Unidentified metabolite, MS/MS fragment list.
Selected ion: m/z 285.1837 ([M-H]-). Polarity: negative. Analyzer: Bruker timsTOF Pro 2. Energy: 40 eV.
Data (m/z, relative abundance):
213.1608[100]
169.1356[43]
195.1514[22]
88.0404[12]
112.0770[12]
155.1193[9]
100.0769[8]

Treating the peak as [M-H]- leaves a neutral of 285.1837 + 1.0073 = 286.1910 Da.
Filtering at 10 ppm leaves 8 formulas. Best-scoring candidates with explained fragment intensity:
C17H25F3 +0.5 ppm, 0%
C15H22N6 +1.3 ppm, 4%
C12H23FN6O -2.7 ppm, 100%
C14H26N2O4 +6.0 ppm, 100%
C9H24F2N6O2 -6.7 ppm, 20%
Rather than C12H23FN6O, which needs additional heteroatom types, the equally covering C14H26N2O4 is selected (+6.0 ppm, RDBE 3).
Top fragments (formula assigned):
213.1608 C11H21N2O2-, loss of C3H4O2
195.1514 C11H19N2O-, loss of C3H6O3
169.1356 C9H17N2O-, loss of C5H8O3
155.1193 C8H15N2O-, loss of C6H10O3
112.0770 C6H10NO-, loss of C8H15NO3
100.0769 C5H10NO-, loss of C9H15NO3
88.0404 C3H6NO2-, loss of C11H19NO2
Taken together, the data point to CC1CN(C(C(=O)NCCC(=O)O)C(C)C)CC(C)O1 (C14H26N2O4).
